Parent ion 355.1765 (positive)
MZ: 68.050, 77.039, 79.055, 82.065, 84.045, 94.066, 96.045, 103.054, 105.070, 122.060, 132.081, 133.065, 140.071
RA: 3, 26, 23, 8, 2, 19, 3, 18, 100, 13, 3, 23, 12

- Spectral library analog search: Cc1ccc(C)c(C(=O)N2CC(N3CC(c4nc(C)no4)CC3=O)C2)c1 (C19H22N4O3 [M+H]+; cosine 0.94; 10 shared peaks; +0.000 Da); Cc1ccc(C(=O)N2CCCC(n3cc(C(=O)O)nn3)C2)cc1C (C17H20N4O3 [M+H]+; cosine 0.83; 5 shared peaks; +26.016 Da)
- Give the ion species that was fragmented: [M+H]+
- State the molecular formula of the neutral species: C19H22N4O3
- Which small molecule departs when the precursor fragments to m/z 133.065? C10H14N4O2
- Indicative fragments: 77.039 = phenyl
- Annotation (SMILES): Cc1noc(C2CC(=O)N(C3CN(C(=O)c4cccc(C)c4C)C3)C2)n1
- Instrument: Bruker timsTOF Pro 2
- Energy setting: 60 eV
- Collision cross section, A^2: 279.6
